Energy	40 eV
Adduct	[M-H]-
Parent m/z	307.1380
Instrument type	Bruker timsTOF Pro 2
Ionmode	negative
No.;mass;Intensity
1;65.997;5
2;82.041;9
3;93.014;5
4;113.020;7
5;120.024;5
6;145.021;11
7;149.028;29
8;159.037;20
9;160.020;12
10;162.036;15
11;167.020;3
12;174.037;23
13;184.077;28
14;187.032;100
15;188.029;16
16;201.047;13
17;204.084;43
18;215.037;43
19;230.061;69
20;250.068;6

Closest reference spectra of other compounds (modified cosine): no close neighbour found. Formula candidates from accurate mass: C15H18F2N4O (+1.3 ppm), C9H21ClN8O2 (-7.5 ppm), C14H26Cl2N2O (+9.9 ppm); 28 CHNOPSFCl formulas within 10 ppm. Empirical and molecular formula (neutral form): C15H18F2N4O. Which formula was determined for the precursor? C15H17F2N4O-. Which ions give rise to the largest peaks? 250.068 C11H8F2N4O-; 230.061 C11H7FN4O-; 215.037 C10H4FN4O-; 204.084 C12H11FNO-; 184.077 C12H10NO-; 113.020 C6H3F2-; 93.014 C6H2F-; 82.041 C3H4N3-. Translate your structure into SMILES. Cn1nncc1C(=O)NC(c1ccc(F)cc1F)C(C)(C)C.
